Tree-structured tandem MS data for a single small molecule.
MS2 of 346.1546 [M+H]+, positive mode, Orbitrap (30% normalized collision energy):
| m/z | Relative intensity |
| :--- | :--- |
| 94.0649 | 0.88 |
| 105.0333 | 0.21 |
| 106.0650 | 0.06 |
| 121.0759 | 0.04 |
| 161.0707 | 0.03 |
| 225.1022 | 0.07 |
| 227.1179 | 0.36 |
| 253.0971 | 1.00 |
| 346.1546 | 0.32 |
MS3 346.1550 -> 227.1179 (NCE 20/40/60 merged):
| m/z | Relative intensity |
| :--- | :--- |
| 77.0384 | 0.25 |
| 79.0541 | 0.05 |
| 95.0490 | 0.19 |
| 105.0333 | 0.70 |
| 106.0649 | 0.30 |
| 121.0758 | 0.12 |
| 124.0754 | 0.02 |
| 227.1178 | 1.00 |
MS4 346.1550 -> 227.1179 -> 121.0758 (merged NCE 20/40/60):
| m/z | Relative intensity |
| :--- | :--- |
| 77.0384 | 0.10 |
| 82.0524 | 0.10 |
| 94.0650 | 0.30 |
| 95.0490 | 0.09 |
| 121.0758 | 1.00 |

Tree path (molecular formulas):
C21H20N3O2+ -(C7H5NO)-> C14H15N2O+ -(C7H6O)-> C7H9N2+
FORMULA: C21H19N3O2
SMILES: Cc1cc(NC(=O)Nc2ccccc2)ccc1NC(=O)c1ccccc1
